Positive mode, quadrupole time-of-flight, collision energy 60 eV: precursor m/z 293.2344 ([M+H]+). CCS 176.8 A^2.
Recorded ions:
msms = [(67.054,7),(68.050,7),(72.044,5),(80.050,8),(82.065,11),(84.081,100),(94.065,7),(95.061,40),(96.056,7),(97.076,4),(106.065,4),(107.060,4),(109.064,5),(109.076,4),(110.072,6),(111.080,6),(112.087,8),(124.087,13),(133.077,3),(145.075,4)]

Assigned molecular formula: C16H28N4O. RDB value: 5. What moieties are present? amide, aniline nitrogen, piperidine, pyrazole. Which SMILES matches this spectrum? CCc1c(NC2CCN(C(C)=O)CC2)cnn1CC(C)C.
